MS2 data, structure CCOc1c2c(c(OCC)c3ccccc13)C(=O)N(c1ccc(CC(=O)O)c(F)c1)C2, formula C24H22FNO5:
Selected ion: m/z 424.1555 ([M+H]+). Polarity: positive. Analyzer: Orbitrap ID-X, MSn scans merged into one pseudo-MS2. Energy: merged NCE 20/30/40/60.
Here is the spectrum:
(77.039, 226)|(95.049, 299)|(103.054, 321)|(105.033, 299)|(124.056, 274)|(131.049, 263)|(133.028, 244)|(159.044, 999)|(171.044, 235)|(180.046, 294)|(185.060, 326)|(186.068, 269)|(201.091, 682)|(292.078, 489)|(366.078, 656)|(424.157, 444)
